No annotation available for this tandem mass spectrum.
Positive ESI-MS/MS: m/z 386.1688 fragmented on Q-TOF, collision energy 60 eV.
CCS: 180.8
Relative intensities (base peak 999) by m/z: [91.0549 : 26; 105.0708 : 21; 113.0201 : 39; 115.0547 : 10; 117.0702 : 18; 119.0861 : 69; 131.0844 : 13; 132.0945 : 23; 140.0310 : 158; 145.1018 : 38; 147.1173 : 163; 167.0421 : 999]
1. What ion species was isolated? [M+H]+
2. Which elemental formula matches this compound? C21H21F2N3O2
3. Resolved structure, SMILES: c1(F)cc2c(cc1F)ncc(=O)n2CC(=O)NCCc1c(C)cc(C)cc1C
